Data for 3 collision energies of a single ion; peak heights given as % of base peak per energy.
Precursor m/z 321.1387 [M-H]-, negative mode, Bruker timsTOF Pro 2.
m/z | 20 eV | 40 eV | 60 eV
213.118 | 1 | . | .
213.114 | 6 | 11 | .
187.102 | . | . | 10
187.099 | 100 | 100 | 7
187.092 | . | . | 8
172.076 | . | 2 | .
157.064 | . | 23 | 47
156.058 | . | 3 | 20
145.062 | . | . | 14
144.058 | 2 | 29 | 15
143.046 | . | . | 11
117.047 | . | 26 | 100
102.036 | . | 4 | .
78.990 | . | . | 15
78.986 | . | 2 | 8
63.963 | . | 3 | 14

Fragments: 213.114 C12H13N4-, 187.099 C10H11N4-, 156.058 C9H6N3-, 144.058 C8H6N3-, 63.963 O2S-
Formula: C15H22N4O2S
Smiles: CCS(=O)(=O)CC(C)N(C)Cc1nc(N)c2ccccc2n1
